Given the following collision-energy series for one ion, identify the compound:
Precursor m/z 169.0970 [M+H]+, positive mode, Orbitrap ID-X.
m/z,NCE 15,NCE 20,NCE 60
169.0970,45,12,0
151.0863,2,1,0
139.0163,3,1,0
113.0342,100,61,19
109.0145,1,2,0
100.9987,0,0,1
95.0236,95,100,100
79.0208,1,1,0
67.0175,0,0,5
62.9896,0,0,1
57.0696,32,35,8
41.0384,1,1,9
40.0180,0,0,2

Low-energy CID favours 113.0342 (C4H5N2O2+), whereas high-energy CID favours 95.0236 (C4H3N2O+).
Formula	C8H12N2O2
Smiles	CC(C)Cn1nccc1C(=O)O
Name	1-ISOBUTYL-1H-PYRAZOLE-5-CARBOXYLIC ACID
